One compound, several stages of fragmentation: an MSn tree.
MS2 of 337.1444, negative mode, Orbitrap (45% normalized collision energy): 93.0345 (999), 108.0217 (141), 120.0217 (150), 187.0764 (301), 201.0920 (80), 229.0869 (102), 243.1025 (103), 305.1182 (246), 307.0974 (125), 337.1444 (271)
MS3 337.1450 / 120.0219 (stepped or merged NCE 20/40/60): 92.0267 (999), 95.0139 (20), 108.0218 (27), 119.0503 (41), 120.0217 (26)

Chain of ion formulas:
C21H21O4-, minus C14H17O2 gives C7H4O2-
adduct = [M-H]-
formula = C21H22O4
np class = Shikimates and Phenylpropanoids; Flavonoids
smiles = C=C(C)C(C)c1cc(C=CC(=O)c2ccc(O)cc2)c(OC)cc1O
name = Licochalcone E
